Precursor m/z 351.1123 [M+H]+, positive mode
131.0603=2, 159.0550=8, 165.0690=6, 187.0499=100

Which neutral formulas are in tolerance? C15H18N4O4S (+0.4 ppm), C18H15ClN6 (+1.0 ppm), C17H20Cl2N4 (-4.2 ppm); 57 CHNOPSFCl formulas within 5 ppm. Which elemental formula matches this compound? C15H18N4O4S. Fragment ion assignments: 187.0499 C10H7N2O2+, 165.0690 C5H13N2O2S+. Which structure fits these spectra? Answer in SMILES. CS(=O)(=O)N1CCN(C(=O)Cn2c(=O)cnc3ccccc32)CC1. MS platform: Orbitrap ID-X. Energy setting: NCE 20.
